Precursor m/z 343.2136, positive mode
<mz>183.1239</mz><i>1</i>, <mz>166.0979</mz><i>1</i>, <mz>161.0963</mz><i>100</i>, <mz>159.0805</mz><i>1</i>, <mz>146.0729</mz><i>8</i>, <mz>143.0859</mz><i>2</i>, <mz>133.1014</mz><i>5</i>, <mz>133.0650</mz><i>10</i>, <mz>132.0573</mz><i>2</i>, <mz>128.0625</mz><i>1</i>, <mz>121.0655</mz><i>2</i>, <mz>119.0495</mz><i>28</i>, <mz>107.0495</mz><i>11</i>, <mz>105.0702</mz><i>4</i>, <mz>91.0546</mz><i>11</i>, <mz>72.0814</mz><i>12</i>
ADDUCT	[M+H]+
FORMULA	C19H26N4O2
FRAGMENTS	161.0963 C11H13O+; 119.0495 C8H7O+; 107.0495 C7H7O+; 91.0546 C7H7+; 72.0814 C4H10N+
GROUPS	amide; tertiary amine; benzene ring; pyrazole
SMILES	CN(C)CCn1ccc(C(=O)NC2CC(C)(C)Oc3ccccc32)n1
NAME	N-(2,2-dimethyl-3,4-dihydro-2H-1-benzopyran-4-yl)-1-[2-(dimethylamino)ethyl]-1H-pyrazole-3-carboxamide
INSTRUMENT	Bruker timsTOF Pro 2
COLLISION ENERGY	40 eV
CCS	194.2
